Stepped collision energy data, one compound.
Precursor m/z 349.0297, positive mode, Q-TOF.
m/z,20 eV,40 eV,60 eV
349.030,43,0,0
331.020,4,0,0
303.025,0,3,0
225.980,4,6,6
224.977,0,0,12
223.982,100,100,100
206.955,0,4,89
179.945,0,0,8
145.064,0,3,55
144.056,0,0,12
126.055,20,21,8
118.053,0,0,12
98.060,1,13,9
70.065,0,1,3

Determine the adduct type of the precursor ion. [M+H]+. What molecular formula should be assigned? C14H13BrN4O2. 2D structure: O=C1CC(C(=O)Nc2ccc3cc(Br)cnc3n2)CCN1.
